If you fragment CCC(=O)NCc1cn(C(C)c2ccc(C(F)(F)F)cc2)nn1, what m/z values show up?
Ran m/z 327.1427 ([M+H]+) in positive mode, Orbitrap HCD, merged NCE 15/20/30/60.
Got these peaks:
Masse 54.0338 Int. 345 [C3H4N+]; Masse 82.0399 Int. 69 [C3H4N3+]; Masse 99.0665 Int. 1000 [C3H7N4+]; Masse 133.0447 Int. 365 [C9H6F+]; Masse 153.0509 Int. 202 [C9H7F2+]; Masse 155.0927 Int. 750 [C6H11N4O+]; Masse 173.0575 Int. 243 [C9H8F3+]; Masse 271.1168 Int. 47 [C12H14F3N4+]
